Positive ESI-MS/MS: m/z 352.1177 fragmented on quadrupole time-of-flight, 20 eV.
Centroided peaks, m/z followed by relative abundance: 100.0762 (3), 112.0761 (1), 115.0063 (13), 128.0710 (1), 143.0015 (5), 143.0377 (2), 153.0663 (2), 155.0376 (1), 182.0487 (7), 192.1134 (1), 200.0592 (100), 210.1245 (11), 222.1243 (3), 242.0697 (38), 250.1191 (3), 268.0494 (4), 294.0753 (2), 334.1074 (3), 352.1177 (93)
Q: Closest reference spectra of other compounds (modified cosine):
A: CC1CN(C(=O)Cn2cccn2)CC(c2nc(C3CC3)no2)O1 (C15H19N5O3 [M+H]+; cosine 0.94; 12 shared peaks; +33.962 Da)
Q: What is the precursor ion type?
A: [M+H]+
Q: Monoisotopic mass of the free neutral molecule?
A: 351.1098
Q: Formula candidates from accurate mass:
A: C15H18ClN5O3 (+1.7 ppm), C10H23FNO9P (+2.8 ppm), C12H21F4NO4S (-6.6 ppm), C16H18F5NS (+6.9 ppm); 88 CHNOPSFCl formulas within 10 ppm
Q: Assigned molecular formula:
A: C15H18ClN5O3
Q: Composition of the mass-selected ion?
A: C15H19ClN5O3+
Q: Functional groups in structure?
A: amide, morpholine, pyrazole, aryl chloride
Q: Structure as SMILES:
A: CC1CN(C(=O)Cn2cc(Cl)cn2)CC(c2nc(C3CC3)no2)O1
